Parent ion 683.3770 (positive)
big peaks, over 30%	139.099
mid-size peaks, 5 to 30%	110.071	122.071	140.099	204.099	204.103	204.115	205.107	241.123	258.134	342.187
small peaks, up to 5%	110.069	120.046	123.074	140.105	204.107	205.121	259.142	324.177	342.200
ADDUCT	[2M+H]+
FORMULA	C18H23N5O2
PRECURSOR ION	C36H47N10O4+
SMILES	CC(C)(C)C(=O)Nc1ccccc1C(=O)NCc1nncn1C1CC1
INSTRUMENT	Bruker timsTOF Pro 2
COLLISION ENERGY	60 eV
CCS	243.4
